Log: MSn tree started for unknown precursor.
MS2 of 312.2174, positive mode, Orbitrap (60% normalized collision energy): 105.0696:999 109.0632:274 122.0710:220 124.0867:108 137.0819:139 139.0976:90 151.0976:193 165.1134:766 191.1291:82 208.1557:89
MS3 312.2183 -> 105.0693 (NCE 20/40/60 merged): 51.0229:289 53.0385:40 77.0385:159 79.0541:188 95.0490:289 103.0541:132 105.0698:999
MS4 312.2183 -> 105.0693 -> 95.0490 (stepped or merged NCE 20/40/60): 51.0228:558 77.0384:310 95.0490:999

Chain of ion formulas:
C18H26N5+ -(C10H17N5)-> C8H9+
What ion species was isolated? [M+H]+. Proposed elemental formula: C18H25N5. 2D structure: CC(c1ccccc1)N1CCN(c2ccc(N(C)C)nn2)CC1.
